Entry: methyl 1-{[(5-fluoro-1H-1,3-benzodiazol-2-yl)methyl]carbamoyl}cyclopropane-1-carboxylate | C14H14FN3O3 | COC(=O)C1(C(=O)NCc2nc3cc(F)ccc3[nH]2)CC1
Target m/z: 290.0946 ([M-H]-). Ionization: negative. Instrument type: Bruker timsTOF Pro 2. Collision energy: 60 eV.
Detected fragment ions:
110.0237 <6> 115.0287 <8> 115.0308 <6> 135.0371 <100>
Collision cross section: 167.3
